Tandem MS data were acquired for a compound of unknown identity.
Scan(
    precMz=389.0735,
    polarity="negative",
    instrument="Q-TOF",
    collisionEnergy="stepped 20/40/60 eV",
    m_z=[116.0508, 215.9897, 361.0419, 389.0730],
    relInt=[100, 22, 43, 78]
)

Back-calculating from [M-H]-, 389.0735 + 1.0073 yields a neutral mass of 390.0808 Da.
Formula: C19H19ClN2O3S, +0.7 ppm, RDBE 11 (one of 199 candidates at 10 ppm).
Fragment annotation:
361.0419 C17H14ClN2O3S-, loss of ethylene (C2H4)
215.9897 C8H7ClNO2S-, loss of C11H11NO
116.0508 C8H6N-, loss of C11H12ClNO3S
Pretty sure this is CC(NS(=O)(=O)c1ccc(Cl)cc1)C(=O)N1C2CCC1c1ccccc12 - formula checks out as C19H19ClN2O3S.
